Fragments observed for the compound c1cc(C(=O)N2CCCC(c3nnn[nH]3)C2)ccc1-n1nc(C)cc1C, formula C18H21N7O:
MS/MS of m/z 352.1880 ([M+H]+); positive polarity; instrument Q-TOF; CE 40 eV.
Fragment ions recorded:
130.066	6	C9H8N+
144.082	2	C10H10N+
156.069	2	C10H8N2+
171.092	14	C11H11N2+
199.087	100	C12H11N2O+
309.172	5
CCS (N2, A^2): 178.3
